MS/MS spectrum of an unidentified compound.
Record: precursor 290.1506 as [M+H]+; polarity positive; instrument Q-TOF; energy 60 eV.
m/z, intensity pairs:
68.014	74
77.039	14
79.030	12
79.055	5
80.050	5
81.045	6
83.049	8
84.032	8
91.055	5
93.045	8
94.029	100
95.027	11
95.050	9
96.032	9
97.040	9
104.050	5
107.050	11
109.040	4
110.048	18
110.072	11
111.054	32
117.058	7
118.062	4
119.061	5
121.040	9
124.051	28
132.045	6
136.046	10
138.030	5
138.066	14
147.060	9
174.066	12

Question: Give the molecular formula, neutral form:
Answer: C15H19N3O3
Question: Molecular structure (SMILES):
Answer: CCOc1cc(N2CCOC(c3ccc(C)o3)C2)ncn1
